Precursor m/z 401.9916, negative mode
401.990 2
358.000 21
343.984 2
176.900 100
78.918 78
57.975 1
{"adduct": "[M-H]-", "formula": "C17H14BrN3O2S", "fragments": "358.000 C16H13BrN3S-, 176.900 C2BrN3S-, 78.918 Br-", "class": "Triazoles", "smiles": "O=C(O)CSc1nnc(Br)n1-c1ccc(C2CC2)c2ccccc12", "name": "Lesinurad", "instrument": "Orbitrap ID-X", "collision_energy": "stepped or merged NCE 15/20/60"}
